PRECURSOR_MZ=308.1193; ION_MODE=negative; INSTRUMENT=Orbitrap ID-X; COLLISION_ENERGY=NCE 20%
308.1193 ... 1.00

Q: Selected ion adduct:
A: [M-H]-
Q: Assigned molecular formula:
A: C18H16FN3O
